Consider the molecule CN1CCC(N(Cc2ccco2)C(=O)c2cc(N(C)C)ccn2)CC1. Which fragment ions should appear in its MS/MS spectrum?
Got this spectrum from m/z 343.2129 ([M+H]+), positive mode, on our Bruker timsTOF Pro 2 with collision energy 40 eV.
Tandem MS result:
strong (>30%): 81.034 96.081 98.097
medium (5-30%): 70.066 121.076 218.129
weak (<5%): 94.065 149.072 166.099
